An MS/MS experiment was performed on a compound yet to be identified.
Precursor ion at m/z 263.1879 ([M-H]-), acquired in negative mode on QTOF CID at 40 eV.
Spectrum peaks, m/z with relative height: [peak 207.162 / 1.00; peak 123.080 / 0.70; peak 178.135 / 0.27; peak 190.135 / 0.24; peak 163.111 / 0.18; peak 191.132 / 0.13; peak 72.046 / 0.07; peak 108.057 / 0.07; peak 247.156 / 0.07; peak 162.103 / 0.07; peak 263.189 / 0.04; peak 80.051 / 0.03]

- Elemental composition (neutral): C14H24N4O
- Structural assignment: CCC(=O)N1CCC(Cc2n[nH]c(C(C)C)n2)CC1
